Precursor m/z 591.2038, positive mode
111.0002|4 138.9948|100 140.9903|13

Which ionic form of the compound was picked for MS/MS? [2M+H]+
Exact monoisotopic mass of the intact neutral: 295.0975
Provide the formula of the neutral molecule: C15H18ClNO3
Assigned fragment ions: 138.9948 C7H4ClO+; 111.0002 C6H4Cl+
Give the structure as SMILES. O=C(O)CCC1CCCN(C(=O)c2ccc(Cl)cc2)C1
Q: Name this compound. 3-[1-(4-chlorobenzoyl)piperidin-3-yl]propanoic acid
Which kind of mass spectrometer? Bruker timsTOF Pro 2
Energy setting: 60 eV
CCS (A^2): 227.8
